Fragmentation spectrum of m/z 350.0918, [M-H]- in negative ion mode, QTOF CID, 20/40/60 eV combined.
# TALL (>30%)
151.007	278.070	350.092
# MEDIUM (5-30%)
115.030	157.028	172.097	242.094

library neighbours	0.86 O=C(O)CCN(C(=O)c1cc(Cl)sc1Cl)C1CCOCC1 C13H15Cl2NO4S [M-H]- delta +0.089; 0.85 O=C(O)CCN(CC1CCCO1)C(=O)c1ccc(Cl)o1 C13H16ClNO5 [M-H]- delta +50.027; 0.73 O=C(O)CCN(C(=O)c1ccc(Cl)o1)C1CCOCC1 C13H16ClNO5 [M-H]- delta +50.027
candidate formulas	C16H18ClN3O4 (+1.4 ppm), C14H14F5N3O2 (-4.4 ppm), C10H23Cl2N3O6 (+7.6 ppm); 93 CHNOPSFCl formulas within 10 ppm
formula	C16H18ClN3O4
smiles	O=C(O)CCN(CC1CCCO1)C(=O)c1cnn2cccc(Cl)c12
